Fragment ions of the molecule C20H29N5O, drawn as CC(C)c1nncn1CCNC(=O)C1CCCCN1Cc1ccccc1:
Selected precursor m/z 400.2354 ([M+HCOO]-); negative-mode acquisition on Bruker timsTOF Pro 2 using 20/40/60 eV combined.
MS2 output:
94.041:7 95.049:6 110.073:65 354.230:100
